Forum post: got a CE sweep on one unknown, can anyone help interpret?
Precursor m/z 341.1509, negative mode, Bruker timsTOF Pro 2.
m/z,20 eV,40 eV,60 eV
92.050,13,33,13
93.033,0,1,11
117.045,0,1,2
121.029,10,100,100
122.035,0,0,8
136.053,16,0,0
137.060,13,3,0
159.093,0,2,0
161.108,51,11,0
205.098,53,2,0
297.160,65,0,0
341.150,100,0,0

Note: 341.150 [C19H21N2O4-] is the top peak at low CE, replaced by 121.029 [C7H5O2-] once the energy is high.
Precursor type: [M-H]-
Assigned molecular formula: C19H22N2O4
State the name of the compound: 2-[(8-methoxy-2,2-dimethyl-2,3,4,5-tetrahydro-1,4-benzoxazepin-4-yl)methyl]pyridine-3-carboxylic acid
Any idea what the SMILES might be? COc1ccc2c(c1)OC(C)(C)CN(Cc1ncccc1C(=O)O)C2
